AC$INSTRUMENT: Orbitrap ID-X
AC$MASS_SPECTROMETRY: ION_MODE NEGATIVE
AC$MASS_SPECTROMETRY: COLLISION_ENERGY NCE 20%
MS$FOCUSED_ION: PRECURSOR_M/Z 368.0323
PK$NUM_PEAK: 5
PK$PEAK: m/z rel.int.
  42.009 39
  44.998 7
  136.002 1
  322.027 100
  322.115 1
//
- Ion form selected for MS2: [M+HCOO]-
- Formula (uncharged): C13H11Cl2N5O
- What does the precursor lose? CH2O2 (formic acid from the adduct) to 322.027
- What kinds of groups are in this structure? benzene ring, furan, aryl chloride
- Which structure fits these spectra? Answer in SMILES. Cn1nnnc1NCc1ccc(-c2ccc(Cl)cc2Cl)o1
